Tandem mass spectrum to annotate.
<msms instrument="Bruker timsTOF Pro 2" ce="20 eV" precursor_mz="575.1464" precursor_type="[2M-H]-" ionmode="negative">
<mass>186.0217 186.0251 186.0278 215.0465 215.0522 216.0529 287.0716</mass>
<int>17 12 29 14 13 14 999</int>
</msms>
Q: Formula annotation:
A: C11H16N2O5S
Q: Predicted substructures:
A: carboxylic acid, sulfonamide, pyridine
Q: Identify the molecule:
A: 2-(N-methyl-6-ethoxypyridine-3-sulfonamido)propanoic acid
Q: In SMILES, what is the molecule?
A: CCOc1ccc(S(=O)(=O)N(C)C(C)C(=O)O)cn1
